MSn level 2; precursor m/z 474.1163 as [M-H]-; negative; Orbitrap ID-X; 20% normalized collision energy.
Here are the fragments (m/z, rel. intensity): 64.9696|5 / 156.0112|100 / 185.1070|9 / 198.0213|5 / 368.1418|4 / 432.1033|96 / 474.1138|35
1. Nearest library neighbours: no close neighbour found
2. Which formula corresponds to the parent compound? C22H25N3O5S2
3. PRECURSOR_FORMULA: C22H24N3O5S2-
4. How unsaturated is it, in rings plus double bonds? 12
5. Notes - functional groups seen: amide; sulfone; secondary amine; benzene ring; indole
6. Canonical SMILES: CC(=O)Nc1ccc(S(=O)(=O)C2CS(=O)(=O)CC2NCCc2c[nH]c3ccccc23)cc1
